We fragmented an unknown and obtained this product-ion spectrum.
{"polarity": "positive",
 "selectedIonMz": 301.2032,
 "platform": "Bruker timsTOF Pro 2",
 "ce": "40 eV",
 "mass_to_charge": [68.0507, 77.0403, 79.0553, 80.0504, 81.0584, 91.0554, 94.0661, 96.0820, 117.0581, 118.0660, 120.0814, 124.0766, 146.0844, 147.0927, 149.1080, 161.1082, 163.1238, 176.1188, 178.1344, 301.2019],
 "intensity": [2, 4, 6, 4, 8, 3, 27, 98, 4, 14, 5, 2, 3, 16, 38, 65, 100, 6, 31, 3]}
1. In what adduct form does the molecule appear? [M+H]+
2. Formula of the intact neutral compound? C17H24N4O
3. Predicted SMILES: CN(C)c1nccc2c1CN(C(=O)C13CCC1CNC3)CC2
